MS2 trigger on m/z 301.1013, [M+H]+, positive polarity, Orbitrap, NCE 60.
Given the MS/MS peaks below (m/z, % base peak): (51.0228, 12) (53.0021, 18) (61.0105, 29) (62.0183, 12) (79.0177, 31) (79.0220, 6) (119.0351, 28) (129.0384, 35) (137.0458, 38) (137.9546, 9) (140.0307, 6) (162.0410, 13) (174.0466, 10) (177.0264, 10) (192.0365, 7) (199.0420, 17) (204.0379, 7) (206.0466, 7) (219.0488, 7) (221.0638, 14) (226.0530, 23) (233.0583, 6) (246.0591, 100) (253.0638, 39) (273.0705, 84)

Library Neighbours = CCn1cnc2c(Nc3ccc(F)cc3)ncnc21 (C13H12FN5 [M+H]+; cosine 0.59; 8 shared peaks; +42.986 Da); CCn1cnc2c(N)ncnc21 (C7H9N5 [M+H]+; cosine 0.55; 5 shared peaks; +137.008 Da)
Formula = C14H10F2N6
Precursor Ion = C14H11F2N6+
Fragments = 273.0705 C12H7F2N6+; 253.0638 C12H6FN6+; 246.0591 C11H6F2N5+; 233.0583 C12H5N6+; 226.0530 C11H5FN5+; 129.0384 C6H5F2N+
Class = Organoheterocyclic compounds > Imidazopyrimidines > Purines and purine derivatives
Smiles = CCn1cnc2c(Nc3cc(F)cc(F)c3)nc(C#N)nc21
Name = Cruzain-IN-1
